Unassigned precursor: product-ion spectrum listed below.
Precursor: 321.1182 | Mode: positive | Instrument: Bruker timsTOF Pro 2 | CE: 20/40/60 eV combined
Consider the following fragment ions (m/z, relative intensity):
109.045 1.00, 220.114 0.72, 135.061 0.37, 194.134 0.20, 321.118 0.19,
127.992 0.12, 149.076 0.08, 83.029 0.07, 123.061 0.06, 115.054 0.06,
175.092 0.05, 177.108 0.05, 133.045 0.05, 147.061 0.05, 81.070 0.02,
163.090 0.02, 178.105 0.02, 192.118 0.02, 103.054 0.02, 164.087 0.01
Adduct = [M+H]+
Neutral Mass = 320.1107
Precursor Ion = C15H18FN4OS+
Fragments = 220.114 C13H15FNO+, 194.134 C12H17FN+, 135.061 C9H8F+, 127.992 C3H2N3OS+, 109.045 C7H6F+
Diagnostic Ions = 109.045 = fluorobenzyl
Formula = C15H17FN4OS
Rdbe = 9
Groups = urea, benzene ring, piperidine, aryl fluoride
Smiles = O=C(Nc1nncs1)N1CCC(Cc2cccc(F)c2)CC1
Name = 4-[(3-fluorophenyl)methyl]-N-(1,3,4-thiadiazol-2-yl)piperidine-1-carboxamide
